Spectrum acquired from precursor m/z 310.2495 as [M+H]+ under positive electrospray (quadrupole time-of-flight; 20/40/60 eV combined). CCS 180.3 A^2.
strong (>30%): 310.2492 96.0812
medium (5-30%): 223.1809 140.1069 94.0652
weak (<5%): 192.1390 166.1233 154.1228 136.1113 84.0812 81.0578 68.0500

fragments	223.1809 C13H23N2O+; 140.1069 C8H14NO+; 96.0812 C6H10N+; 94.0652 C6H8N+; 81.0578 C5H7N+
formula	C17H31N3O2
rdbe	4
smiles	C1CC(O)CN1C1CCCC1NC(=O)CC1CCN(C)CC1
